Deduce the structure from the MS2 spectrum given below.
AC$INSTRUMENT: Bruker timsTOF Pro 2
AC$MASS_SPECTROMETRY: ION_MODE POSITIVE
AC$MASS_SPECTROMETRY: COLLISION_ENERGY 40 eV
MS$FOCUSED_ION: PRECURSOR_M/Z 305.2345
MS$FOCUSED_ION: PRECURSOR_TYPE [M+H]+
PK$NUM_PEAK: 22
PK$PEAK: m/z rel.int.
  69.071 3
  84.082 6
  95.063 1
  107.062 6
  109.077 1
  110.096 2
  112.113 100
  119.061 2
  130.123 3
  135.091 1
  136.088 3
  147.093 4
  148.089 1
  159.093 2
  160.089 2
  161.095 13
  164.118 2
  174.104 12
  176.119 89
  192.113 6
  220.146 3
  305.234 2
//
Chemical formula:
C17H28N4O
What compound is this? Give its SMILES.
Cc1cnc(N2CCC(OCCN3CCCCC3)C2)nc1C
